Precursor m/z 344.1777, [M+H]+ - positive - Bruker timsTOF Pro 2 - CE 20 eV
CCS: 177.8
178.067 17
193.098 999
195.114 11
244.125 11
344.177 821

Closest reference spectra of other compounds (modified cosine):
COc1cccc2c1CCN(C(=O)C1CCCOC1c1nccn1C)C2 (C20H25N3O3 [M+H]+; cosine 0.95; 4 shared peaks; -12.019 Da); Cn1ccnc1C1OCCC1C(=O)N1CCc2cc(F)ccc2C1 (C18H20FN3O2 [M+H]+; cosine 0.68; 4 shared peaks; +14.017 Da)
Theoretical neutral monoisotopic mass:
343.1696
Formula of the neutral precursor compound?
C19H22FN3O2
Major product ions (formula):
193.098 C10H13N2O2+
Going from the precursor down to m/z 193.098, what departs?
C9H10FN
Top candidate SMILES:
Cn1ccnc1C1OCCCC1C(=O)N1CCc2cc(F)ccc2C1
